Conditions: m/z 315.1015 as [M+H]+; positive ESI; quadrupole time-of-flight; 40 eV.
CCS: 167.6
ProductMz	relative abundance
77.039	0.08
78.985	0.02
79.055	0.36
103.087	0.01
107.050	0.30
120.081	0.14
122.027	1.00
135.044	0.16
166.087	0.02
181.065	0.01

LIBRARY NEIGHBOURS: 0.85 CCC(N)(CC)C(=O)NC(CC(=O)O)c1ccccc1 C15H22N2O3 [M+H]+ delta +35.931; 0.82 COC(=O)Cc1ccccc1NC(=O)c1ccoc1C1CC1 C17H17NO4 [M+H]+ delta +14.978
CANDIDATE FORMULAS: C8H17Cl2FN8 (+1.6 ppm), C13H18N2O5S (+1.8 ppm), C14H20ClN2O2P (-2.8 ppm), C16H17F3OS (-3.2 ppm), C10H16F2N2O7 (+5.3 ppm); 62 CHNOPSFCl formulas within 10 ppm
FORMULA: C13H18N2O5S
FRAGMENTS: 135.044 C8H7O2+; 122.027 C3H8NO2S+; 120.081 C8H10N+; 107.050 C7H7O+; 79.055 C6H7+
GROUPS: carboxylic acid; amide; sulfonamide; benzene ring
SMILES: CN(C(=O)CN(C)S(C)(=O)=O)C(C(=O)O)c1ccccc1
